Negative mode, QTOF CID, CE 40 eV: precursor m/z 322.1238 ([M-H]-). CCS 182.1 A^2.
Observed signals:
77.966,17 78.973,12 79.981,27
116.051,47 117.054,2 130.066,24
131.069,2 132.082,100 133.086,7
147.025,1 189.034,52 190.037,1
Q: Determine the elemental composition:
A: C15H21N3O3S
Q: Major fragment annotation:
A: 189.034 C6H9N2O3S-; 132.082 C9H10N-; 130.066 C9H8N-; 116.051 C8H6N-; 79.981 H2NO2S-; 78.973 HNO2S-; 77.966 NO2S-
Q: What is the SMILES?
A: CC1Cc2ccccc2N1C(=O)C1CCN(S(N)(=O)=O)CC1
